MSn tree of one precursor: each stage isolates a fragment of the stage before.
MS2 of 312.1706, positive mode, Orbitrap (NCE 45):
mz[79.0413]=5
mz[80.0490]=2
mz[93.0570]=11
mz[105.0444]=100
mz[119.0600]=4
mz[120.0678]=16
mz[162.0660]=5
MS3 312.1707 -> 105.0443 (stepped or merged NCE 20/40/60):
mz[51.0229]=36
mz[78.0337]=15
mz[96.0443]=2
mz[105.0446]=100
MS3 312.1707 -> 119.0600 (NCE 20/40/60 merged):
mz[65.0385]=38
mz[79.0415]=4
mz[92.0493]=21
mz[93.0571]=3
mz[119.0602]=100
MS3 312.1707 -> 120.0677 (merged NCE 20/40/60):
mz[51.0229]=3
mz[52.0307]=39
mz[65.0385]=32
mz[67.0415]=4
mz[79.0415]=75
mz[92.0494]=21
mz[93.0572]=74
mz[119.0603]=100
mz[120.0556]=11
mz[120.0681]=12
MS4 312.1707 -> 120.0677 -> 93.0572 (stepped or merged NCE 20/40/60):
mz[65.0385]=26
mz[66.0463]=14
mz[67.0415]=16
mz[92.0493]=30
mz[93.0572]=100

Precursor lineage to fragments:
C18H22N3O2+ -(C12H17NO2)-> C6H5N2+
1. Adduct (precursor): [M+H]+
2. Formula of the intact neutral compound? C18H21N3O2
3. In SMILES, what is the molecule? CC(C)(C)c1ccccc1OCC(=O)NN=Cc1ccncc1
